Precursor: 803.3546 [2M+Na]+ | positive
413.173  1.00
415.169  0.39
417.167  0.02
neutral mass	390.1823
formula	C20H27ClN4O2
rdbe	9
instrument	Bruker timsTOF Pro 2
collision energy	40 eV
ccs	276.1
